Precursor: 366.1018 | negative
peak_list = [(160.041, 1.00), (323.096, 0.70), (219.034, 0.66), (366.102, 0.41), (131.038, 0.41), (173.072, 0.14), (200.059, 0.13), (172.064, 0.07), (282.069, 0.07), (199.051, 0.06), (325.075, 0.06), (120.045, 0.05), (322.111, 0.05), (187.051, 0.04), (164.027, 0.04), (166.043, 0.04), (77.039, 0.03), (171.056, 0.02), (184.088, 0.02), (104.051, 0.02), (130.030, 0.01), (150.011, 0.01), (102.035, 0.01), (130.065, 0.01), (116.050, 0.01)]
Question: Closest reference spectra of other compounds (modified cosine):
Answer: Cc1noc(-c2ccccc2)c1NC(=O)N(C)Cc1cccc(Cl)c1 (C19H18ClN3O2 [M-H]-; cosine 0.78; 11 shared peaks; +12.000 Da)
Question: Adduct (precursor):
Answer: [M-H]-
Question: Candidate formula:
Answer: C20H18ClN3O2
Question: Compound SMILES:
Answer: Cc1noc(-c2ccccc2)c1NC(=O)N1CCc2c(Cl)cccc2C1
Question: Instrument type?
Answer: Bruker timsTOF Pro 2
Question: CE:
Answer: 20/40/60 eV combined
Question: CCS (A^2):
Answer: 187.9
